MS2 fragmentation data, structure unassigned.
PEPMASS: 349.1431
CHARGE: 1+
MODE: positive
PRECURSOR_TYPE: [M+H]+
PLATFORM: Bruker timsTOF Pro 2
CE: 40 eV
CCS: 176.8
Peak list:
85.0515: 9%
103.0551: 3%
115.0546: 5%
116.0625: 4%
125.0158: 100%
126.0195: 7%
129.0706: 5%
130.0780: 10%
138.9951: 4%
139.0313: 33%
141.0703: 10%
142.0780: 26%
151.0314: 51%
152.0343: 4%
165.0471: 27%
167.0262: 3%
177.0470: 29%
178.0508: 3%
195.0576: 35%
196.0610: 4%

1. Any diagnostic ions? 125.0158 = chlorobenzyl
2. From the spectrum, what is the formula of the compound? C17H21ClN4O2
3. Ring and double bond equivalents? 9
4. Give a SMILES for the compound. CC(C)n1ncnc1NC(=O)C1(c2ccccc2Cl)CCOCC1
